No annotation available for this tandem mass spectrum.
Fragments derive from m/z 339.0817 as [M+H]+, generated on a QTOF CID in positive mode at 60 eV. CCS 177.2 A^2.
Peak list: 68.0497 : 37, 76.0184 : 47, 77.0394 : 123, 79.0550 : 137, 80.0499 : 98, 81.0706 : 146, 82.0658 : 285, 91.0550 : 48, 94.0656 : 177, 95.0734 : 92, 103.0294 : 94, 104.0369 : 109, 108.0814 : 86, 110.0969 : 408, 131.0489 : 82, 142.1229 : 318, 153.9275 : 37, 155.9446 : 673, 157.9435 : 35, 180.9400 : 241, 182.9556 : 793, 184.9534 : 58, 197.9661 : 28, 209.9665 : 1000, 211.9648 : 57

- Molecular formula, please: C14H19BrN4O
- Name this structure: 5-bromo-2-({[4-(methoxymethyl)piperidin-4-yl]methyl}amino)pyridine-3-carbonitrile
- Translate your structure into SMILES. COCC1(CNc2ncc(Br)cc2C#N)CCNCC1
